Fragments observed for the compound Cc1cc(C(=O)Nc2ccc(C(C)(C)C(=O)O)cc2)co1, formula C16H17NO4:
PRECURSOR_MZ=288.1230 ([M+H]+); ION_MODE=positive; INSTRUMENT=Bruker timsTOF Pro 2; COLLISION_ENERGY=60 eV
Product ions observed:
> 30 %:
109.029
5–30 %:
77.039, 81.034, 91.055
≤ 5 %:
65.040, 83.048, 92.050, 105.069, 107.050, 115.056, 117.070
